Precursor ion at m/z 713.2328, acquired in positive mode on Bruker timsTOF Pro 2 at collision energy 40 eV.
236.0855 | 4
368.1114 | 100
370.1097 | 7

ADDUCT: [2M+Na]+
FORMULA: C16H21F2NO3S
SMILES: C1CCCC1S(=O)(=O)CC(=O)NC(CC)c1cc(F)ccc1F
